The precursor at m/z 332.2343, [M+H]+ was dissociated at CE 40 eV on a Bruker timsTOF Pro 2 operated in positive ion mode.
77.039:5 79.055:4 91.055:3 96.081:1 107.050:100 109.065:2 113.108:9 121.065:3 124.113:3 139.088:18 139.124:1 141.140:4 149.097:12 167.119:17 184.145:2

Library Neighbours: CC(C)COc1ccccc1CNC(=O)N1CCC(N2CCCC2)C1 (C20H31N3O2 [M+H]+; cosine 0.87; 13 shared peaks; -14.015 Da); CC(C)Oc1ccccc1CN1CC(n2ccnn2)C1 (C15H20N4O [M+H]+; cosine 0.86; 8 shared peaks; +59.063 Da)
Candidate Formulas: C12H29N9S (+1.1 ppm), C19H29N3O2 (+3.2 ppm), C16H33N3O2S (-7.0 ppm); 13 CHNOPSFCl formulas within 10 ppm
Formula: C19H29N3O2
Fragments: 167.119 C9H15N2O+; 149.097 C10H13O+; 139.088 C7H11N2O+; 113.108 C6H13N2+; 107.050 C7H7O+
Diagnostic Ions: 91.055 = benzyl/tropylium, 77.039 = phenyl
Smiles: N1(C2CCN(C(=O)NCc3ccccc3OC(C)C)C2)CCCC1
